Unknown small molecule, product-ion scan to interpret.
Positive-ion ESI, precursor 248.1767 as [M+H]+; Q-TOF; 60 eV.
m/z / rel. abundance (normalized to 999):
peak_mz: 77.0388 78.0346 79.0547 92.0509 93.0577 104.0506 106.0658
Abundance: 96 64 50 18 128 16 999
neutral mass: 247.1685
precursor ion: C14H22N3O+
fragments: 106.0658 C7H8N+; 93.0577 C6H7N+; 79.0547 C6H7+; 78.0346 C5H4N+; 77.0388 C6H5+
formula: C14H21N3O
rdbe: 6
groups: amide; secondary amine; pyridine; piperidine
name: N-(4-methylpiperidin-4-yl)-3-(pyridin-4-yl)propanamide
smiles: CC1(NC(=O)CCc2ccncc2)CCNCC1
